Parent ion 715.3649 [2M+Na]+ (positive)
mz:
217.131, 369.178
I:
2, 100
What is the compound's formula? C19H26N2O4. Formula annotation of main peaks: 369.178 C19H26N2NaO4+. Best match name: 4-methyl-3-[1-(2-methylbutanoyl)piperidine-3-amido]benzoic acid. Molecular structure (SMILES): CCC(C)C(=O)N1CCCC(C(=O)Nc2cc(C(=O)O)ccc2C)C1. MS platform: Bruker timsTOF Pro 2. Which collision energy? 60 eV. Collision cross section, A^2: 257.4.
